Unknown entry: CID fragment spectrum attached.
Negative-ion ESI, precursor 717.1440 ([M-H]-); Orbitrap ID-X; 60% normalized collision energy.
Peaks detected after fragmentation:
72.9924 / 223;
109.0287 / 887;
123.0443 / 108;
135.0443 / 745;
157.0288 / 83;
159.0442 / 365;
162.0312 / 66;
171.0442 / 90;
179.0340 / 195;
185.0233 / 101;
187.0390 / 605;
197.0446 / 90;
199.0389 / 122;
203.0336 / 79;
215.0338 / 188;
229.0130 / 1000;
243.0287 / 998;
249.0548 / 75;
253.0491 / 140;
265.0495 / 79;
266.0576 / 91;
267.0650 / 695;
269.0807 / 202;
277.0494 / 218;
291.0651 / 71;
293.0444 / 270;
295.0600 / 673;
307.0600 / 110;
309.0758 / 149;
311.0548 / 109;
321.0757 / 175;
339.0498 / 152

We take [M-H]-, so the intact neutral weighs 717.1440 + 1.0073 = 718.1513 Da.
Q: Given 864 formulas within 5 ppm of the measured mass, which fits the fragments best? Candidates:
C37H32Cl2F4O6 +0.1 ppm, 100%
C30H35ClO18 +0.1 ppm, 100%
C34H20F6N8O4 +0.1 ppm, 100%
C38H24F2N4O9 +0.2 ppm, 100%
C36H30O16 -2.9 ppm, 100%
Result: C36H30O16 (-2.9 ppm, RDBE 22). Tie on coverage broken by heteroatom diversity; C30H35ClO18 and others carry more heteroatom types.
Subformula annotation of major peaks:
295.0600 C17H11O5-, loss of C19H18O11
267.0650 C16H11O4-, loss of C20H18O12
243.0287 C13H7O5-, loss of C23H22O11
229.0130 C12H5O5-, loss of C24H24O11
187.0390 C11H7O3-, loss of C25H22O13
135.0443 C8H7O2-, loss of C28H22O14
109.0287 C6H5O2-, loss of C30H24O14
Putative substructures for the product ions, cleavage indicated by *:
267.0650 *C1=Cc2cc(O)c(O)cc2C(c2ccc(O)c(O)c2)C1*
The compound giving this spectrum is Rabdosiin, C36H30O16, SMILES O=C(OC(Cc1ccc(O)c(O)c1)C(=O)O)C1=Cc2cc(O)c(O)cc2C(c2ccc(O)c(O)c2)C1C(=O)OC(Cc1ccc(O)c(O)c1)C(=O)O.
Natural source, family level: Boraginaceae
